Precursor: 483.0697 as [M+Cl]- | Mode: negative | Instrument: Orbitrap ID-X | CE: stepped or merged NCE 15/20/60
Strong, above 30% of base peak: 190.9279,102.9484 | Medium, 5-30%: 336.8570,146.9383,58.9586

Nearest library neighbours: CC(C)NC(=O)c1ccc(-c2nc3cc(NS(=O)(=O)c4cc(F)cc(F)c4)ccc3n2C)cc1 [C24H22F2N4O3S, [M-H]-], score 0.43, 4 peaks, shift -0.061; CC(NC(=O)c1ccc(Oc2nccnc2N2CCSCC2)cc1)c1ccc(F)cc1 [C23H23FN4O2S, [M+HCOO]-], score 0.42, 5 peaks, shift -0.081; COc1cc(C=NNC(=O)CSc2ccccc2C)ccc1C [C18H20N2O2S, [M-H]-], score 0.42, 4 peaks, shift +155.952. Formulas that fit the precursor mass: C21H20O11 (-0.6 ppm), C12H22FN4O11P (-0.8 ppm), C16H14F2N10O2S (+2.9 ppm); 168 CHNOPSFCl formulas within 5 ppm. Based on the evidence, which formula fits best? C21H20O11.
